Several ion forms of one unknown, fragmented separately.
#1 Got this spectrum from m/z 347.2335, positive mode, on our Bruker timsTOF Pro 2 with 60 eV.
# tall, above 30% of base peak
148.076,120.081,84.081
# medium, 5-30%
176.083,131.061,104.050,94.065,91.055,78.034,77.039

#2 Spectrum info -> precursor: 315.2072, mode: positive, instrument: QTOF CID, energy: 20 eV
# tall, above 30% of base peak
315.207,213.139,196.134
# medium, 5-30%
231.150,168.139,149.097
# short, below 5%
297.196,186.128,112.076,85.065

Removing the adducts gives 346.2262 from 347.2335 as [M+H]+, 346.2261 from 315.2072 as [M+H-CH3OH]+.
Suggest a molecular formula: C20H30N2O3
Write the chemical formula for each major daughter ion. from the [M+H]+ precursor, 148.076 C9H10NO+; 120.081 C8H10N+; 104.050 C7H6N+; 84.081 C5H10N+; 77.039 C6H5+
Which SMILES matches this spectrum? COC(C)c1cccc(NC(=O)C2CCCN(C(=O)C(C)(C)C)C2)c1
